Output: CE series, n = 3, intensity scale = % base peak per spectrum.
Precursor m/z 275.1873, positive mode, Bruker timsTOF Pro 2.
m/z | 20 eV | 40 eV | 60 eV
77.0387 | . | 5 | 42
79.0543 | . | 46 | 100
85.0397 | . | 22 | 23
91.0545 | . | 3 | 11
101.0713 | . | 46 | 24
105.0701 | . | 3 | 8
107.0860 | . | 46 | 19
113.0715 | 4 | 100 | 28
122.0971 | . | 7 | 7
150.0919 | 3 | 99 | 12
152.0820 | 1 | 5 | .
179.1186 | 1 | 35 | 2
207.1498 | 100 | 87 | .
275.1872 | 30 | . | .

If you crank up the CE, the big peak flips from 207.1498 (C12H19N2O+) to 79.0543 (C6H7+).
adduct: [M+H]+
fragments: 207.1498 C12H19N2O+, 179.1186 C10H15N2O+, 150.0919 C9H12NO+, 113.0715 C5H9N2O+, 107.0860 C8H11+, 101.0713 C4H9N2O+, 91.0545 C7H7+, 85.0397 C3H5N2O+
formula: C15H22N4O
smiles: O=C(NCCCn1ccnc1)N1CC2C3CCC(C3)C21
